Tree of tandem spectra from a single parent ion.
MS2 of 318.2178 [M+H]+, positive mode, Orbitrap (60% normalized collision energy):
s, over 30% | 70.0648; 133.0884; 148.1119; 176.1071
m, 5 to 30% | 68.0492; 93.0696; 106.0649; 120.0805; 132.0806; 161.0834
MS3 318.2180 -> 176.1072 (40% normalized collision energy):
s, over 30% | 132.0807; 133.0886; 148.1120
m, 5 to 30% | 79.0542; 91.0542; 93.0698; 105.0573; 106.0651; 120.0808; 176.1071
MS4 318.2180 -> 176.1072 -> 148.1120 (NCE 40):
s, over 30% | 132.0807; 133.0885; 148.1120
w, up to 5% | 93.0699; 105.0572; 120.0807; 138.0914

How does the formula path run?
C18H28N3O2+ -(C7H14N2O)-> C11H14NO+ -(CO)-> C10H14N+
Assigned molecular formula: C18H27N3O2. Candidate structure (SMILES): CCc1nc(C(C)C)ccc1C(=O)N1CCCN(C(C)=O)CC1.
